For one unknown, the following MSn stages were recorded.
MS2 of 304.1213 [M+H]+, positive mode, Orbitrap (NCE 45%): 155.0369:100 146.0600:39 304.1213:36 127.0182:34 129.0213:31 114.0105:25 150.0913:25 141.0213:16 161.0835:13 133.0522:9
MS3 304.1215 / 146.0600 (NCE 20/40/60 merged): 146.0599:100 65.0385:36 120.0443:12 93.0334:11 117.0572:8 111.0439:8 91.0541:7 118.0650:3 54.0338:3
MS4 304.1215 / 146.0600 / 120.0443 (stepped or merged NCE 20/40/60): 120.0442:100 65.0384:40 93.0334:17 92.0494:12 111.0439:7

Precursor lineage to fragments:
C16H19ClN3O+, minus C7H11ClN2 gives C9H8NO+, minus C2H2 gives C7H6NO+
1. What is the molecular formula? C16H18ClN3O
2. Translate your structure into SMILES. COc1ccccc1N1CCN(c2ccncc2Cl)CC1
